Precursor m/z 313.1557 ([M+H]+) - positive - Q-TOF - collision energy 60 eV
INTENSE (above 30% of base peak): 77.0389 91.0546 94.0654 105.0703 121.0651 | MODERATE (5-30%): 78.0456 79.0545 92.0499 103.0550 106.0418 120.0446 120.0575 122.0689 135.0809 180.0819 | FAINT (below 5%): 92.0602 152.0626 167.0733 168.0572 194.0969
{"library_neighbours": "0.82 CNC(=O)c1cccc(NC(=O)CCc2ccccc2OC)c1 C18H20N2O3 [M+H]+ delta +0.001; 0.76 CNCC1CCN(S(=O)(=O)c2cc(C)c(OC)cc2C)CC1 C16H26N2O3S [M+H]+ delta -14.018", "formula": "C18H20N2O3", "fragments": "121.0651 C8H9O+; 91.0546 C7H7+; 77.0389 C6H5+", "groups": "amide, methoxy, benzene ring", "smiles": "CNC(=O)c1cccc(NC(=O)CCc2cccc(OC)c2)c1"}
